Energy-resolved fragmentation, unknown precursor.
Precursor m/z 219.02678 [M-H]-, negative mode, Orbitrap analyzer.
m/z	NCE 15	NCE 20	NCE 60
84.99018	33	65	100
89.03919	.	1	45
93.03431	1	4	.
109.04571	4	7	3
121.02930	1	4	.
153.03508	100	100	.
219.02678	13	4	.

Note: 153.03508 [C8H6FO2-] is the top peak at low CE, replaced by 84.99018 [CF3O-] once the energy is high.
Q: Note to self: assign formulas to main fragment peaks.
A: 153.03508 C8H6FO2-, 89.03919 C7H5-, 84.99018 CF3O-
Q: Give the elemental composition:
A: C9H7F3O3
Q: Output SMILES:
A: c1cc(C(=O)O)ccc1COC(F)(F)F
Q: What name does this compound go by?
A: 4-[(TRIFLUOROMETHOXY)METHYL]BENZOIC ACID
